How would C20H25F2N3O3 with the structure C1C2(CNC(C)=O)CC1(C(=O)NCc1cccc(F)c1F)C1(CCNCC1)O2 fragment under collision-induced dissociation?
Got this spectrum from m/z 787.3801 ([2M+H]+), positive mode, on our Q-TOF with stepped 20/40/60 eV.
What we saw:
above 30% of base peak: 394.1942 [C20H26F2N3O3+] | 5-30%: 162.0933 174.0916 [C11H12NO+] 288.1192 [C17H16F2NO+] 347.1561 [C19H21F2N2O2+] | below 5%: 148.1126 [C10H14N+] 191.1176 [C11H15N2O+] 204.1017 [C12H14NO2+] 205.1346 251.1383 [C13H19N2O3+]
